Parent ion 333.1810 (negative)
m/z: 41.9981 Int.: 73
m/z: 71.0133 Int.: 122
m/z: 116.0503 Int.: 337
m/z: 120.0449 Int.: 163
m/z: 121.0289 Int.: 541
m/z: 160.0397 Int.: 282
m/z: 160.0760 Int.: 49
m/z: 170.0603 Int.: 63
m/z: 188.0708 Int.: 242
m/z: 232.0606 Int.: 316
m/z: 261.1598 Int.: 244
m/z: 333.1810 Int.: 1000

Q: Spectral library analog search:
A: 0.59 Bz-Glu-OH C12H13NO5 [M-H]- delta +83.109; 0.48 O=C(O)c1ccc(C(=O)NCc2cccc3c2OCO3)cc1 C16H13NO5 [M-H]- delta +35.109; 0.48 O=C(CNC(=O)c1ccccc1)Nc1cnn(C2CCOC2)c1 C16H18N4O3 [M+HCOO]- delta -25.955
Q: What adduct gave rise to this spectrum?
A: [M-H]-
Q: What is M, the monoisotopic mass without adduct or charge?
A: 334.1893
Q: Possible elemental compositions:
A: C12H27N6O3P (+0.2 ppm), C19H27FN2S (+1.1 ppm), C9H25F3N8S (+2.3 ppm), C18H26N2O4 (-2.9 ppm); 13 CHNOPSFCl formulas within 5 ppm
Q: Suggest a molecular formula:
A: C18H26N2O4
Q: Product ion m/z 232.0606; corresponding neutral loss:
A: C6H15N
Q: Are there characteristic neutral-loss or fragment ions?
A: 41.9981 = cyanate
Q: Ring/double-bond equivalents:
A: 7
Q: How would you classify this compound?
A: Amino acids, peptides, and analogues
Q: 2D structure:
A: CCCN(CCC)C(=O)C(CCC(=O)O)NC(=O)c1ccccc1
Q: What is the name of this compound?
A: proglumide
Q: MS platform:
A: Orbitrap ID-X
Q: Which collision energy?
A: stepped or merged NCE 20/30/60
